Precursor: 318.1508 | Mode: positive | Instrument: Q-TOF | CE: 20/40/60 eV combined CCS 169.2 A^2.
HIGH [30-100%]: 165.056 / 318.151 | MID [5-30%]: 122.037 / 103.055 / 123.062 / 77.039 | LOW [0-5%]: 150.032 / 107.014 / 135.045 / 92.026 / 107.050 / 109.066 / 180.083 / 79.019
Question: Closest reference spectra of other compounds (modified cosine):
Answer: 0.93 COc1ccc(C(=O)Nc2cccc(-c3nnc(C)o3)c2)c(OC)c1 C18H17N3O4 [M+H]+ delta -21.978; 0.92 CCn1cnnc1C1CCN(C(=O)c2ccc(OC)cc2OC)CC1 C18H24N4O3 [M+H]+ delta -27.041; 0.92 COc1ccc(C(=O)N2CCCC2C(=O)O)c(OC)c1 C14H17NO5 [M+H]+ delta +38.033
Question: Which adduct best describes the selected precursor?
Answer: [M+H]+
Question: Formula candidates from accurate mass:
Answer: C13H23F4NOS (-0.4 ppm), C18H20FNO3 (+2.5 ppm), C11H17F2N7O2 (+7.4 ppm), C15H24FNO3S (-8.1 ppm), C13H18F3N5O (-8.9 ppm); 37 CHNOPSFCl formulas within 10 ppm
Question: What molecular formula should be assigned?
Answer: C18H20FNO3
Question: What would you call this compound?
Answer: N-[2-(2-fluorophenyl)ethyl]-2,4-dimethoxy-N-methylbenzamide
Question: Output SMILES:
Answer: COc1ccc(C(=O)N(C)CCc2ccccc2F)c(OC)c1
